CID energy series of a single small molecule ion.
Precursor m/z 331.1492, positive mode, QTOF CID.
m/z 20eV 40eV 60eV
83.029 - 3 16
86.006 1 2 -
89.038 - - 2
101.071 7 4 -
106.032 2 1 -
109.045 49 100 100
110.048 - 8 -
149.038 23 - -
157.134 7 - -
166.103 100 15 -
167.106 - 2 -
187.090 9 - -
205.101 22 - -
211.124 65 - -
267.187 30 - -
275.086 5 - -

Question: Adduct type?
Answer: [M+H]+
Question: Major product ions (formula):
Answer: 205.101 C8H17N2O2S+, 109.045 C7H6F+
Question: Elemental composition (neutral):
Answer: C15H23FN2O3S
Question: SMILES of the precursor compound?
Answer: CCN(CC(=O)NC(C)(C)C)S(=O)(=O)Cc1cccc(F)c1
